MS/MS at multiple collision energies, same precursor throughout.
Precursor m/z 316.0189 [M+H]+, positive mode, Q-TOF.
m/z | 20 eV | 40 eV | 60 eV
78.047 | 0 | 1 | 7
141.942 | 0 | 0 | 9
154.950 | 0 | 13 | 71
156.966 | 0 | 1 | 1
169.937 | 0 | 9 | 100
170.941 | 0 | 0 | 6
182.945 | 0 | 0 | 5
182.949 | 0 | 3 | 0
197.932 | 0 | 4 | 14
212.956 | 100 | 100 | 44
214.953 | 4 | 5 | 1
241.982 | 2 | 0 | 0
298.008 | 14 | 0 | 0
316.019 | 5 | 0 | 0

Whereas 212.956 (C8H6BrO2+) is the most intense fragment under gentle conditions, 169.937 (C6H3BrO+) prevails under harsh ones.
{"fragments": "298.008 C12H13BrNO3+; 212.956 C8H6BrO2+; 197.932 C7H3BrO2+; 169.937 C6H3BrO+; 154.950 C6H4Br+", "formula": "C12H14BrNO4", "smiles": "COc1cc(Br)ccc1C(=O)NCC(C)C(=O)O"}
